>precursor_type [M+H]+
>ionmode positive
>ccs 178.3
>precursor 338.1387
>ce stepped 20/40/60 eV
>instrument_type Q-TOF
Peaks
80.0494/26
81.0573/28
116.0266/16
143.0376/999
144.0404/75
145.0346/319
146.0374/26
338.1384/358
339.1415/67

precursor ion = C15H21ClN5O2+
fragments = 143.0376 C6H8ClN2+
formula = C15H20ClN5O2
groups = tertiary amine, pyrrolidine, pyrazole, aryl chloride
smiles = Cc1nnc(C23COCC2CN(Cc2nn(C)c(C)c2Cl)C3)o1
